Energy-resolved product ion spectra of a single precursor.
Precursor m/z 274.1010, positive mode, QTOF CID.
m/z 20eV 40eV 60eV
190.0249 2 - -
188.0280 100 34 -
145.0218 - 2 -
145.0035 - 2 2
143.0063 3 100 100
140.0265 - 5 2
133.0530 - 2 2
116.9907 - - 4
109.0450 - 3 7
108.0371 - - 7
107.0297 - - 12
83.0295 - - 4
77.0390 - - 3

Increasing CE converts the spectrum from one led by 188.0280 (C8H8ClFNO+) to one led by 143.0063 (C7H5ClF+).
Q: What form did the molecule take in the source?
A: [M+H]+
Q: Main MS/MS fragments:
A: 188.0280 C8H8ClFNO+; 143.0063 C7H5ClF+; 107.0297 C7H4F+
Q: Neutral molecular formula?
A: C13H17ClFNO2
Q: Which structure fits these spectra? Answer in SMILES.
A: Clc1cccc(F)c1CC(=O)NC(C)(C)CCO
